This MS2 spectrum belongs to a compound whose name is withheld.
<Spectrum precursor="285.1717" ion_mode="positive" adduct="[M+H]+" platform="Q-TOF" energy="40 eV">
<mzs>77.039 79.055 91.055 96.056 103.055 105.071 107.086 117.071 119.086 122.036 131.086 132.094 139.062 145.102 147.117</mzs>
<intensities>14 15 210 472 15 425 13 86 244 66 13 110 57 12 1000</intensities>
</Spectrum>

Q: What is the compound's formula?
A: C16H20N4O
Q: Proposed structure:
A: c1cc(C(C)C)ccc1C(C)NC(=O)Nc1cccnn1
